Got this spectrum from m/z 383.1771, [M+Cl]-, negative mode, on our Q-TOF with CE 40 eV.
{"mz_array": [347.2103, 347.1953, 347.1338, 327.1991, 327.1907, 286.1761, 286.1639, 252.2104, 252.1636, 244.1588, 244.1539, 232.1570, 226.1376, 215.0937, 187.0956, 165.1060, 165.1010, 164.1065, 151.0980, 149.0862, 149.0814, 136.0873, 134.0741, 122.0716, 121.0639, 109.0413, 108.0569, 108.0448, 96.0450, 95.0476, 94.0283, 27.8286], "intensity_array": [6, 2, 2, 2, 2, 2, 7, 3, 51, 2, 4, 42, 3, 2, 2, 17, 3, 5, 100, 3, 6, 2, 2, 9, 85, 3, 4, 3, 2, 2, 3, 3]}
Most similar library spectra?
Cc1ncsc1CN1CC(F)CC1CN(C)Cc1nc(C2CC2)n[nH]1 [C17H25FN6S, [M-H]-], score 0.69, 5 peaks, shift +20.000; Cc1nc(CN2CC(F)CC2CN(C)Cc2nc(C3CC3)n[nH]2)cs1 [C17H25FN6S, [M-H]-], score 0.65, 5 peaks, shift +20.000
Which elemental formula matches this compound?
C17H25FN6O
Proposed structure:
Cc1cc(CN2CC(F)CC2CN(C)Cc2nc(C3CC3)n[nH]2)on1
